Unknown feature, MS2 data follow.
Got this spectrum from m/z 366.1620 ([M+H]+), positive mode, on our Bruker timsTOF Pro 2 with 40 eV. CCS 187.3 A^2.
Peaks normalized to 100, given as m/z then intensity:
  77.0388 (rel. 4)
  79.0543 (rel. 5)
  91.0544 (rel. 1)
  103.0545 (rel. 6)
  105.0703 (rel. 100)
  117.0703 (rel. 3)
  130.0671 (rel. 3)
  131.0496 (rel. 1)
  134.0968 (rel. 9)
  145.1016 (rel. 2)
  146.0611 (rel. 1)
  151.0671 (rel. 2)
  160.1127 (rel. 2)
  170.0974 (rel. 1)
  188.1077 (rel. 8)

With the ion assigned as [M+H]+, the free molecule has mass 366.1620 - 1.0073 = 365.1547.
Formula: C21H20FN3O2, +2.1 ppm, RDBE 13 (one of 73 candidates at 10 ppm).
Going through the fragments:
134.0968 C9H12N+, loss of C12H9FN2O2
105.0703 C8H9+, loss of C13H12FN3O2
103.0545 C8H7+, loss of C13H14FN3O2
79.0543 C6H7+, loss of C15H14FN3O2
77.0388 C6H5+, loss of C15H16FN3O2; phenyl
Fragment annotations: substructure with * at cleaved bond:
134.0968 *CN(*)CCc1ccccc1
105.0703 *CCc1ccccc1
103.0545 *CCc1ccccc1
79.0543 *c1ccccc1
The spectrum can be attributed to 4-[3-(3-fluoro-4-methylphenyl)-1,2,4-oxadiazol-5-yl]-1-(2-phenylethyl)pyrrolidin-2-one, C21H20FN3O2, Cc1ccc(-c2noc(C3CC(=O)N(CCc4ccccc4)C3)n2)cc1F.
